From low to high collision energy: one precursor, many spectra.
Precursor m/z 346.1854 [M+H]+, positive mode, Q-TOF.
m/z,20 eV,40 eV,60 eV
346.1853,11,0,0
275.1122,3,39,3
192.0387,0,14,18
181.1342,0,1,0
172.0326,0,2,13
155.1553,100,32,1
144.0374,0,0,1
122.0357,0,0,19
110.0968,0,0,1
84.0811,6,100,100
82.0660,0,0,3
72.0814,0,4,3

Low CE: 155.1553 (C9H19N2+) most intense. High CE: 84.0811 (C5H10N+) most intense.
{"formula": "C15H22F3N5O", "smiles": "O=C(Nc1ccn(CC(F)(F)F)n1)N1CCCC1CN1CCCC1"}
